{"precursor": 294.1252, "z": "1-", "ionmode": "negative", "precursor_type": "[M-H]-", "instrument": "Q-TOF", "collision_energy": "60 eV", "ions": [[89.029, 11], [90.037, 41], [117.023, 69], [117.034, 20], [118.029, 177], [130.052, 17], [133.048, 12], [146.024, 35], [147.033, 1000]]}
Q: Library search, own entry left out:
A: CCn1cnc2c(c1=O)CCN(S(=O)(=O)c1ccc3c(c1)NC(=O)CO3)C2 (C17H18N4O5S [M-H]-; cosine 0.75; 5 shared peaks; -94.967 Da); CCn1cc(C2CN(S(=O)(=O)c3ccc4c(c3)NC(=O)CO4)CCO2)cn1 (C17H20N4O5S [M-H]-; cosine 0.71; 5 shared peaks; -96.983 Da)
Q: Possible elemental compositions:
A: C10H17N9S (-1.0 ppm), C17H17N3O2 (+1.4 ppm), C14H18FN3O3 (-2.5 ppm), C13H23ClFNO3 (-8.7 ppm), C15H16F3N3 (+9.6 ppm); 23 CHNOPSFCl formulas within 10 ppm
Q: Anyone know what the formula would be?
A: C17H17N3O2
Q: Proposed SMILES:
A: Oc1ccc2nc(CN3CCC(c4cccnc4)C3)oc2c1
